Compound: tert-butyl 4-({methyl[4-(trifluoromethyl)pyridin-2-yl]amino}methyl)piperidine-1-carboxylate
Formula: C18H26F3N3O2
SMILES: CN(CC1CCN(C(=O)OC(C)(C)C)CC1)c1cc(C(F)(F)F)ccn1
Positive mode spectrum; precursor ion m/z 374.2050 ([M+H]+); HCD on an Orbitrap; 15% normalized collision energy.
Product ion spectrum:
98.0962 | 38 (C6H12N+); 274.1525 | 100 (C13H19F3N3+); 318.1422 | 59 (C14H19F3N3O2+); 374.2039 | 6 (C18H27F3N3O2+)
